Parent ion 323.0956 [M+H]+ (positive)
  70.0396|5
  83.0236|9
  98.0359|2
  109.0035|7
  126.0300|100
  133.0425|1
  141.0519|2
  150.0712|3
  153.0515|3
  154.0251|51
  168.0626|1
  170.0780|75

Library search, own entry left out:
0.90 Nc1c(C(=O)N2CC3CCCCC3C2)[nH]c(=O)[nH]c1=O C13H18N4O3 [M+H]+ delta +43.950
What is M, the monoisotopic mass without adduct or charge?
322.0877
Candidate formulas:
C17H14N4OS (-1.6 ppm), C14H12F2N4O3 (+1.8 ppm), C12H11F5N4O (+9.4 ppm); 71 CHNOPSFCl formulas within 10 ppm
Write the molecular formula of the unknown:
C14H12F2N4O3
Fragment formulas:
170.0780 C9H10F2N+, 154.0251 C5H4N3O3+, 153.0515 C9H7F2+, 150.0712 C9H9FN+, 126.0300 C4H4N3O2+, 109.0035 C4HN2O2+, 83.0236 C3H3N2O+
Compound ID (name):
5-amino-6-(5,8-difluoro-1,2,3,4-tetrahydroisoquinoline-2-carbonyl)-1,2,3,4-tetrahydropyrimidine-2,4-dione
Best-matching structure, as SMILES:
Nc1c(C(=O)N2CCc3c(F)ccc(F)c3C2)[nH]c(=O)[nH]c1=O
Instrument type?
Bruker timsTOF Pro 2
Energy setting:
40 eV
Collision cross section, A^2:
169.7
